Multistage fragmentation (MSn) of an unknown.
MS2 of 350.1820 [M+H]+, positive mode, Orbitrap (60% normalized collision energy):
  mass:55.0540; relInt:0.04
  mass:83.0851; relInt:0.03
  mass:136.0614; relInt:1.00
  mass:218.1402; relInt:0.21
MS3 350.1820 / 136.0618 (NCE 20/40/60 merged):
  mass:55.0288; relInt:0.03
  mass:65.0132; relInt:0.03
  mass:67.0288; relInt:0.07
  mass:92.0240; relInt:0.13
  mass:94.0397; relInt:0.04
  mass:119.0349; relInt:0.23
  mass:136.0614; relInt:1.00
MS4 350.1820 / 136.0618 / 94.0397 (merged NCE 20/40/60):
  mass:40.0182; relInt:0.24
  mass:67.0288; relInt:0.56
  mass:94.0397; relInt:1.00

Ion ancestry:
C16H24N5O4+, minus C11H18O4 gives C5H6N5+, minus CH2N2 gives C4H4N3+
Q: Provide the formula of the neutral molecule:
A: C16H23N5O4
Q: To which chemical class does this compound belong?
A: Nucleosides, nucleotides, and analogues > Purine nucleosides
Q: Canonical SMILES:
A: C1CCC(Nc2ncnc3c2ncn3C2OC(CO)C(O)C2O)CC1
Q: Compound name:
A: N6-Cyclohexyladenosine
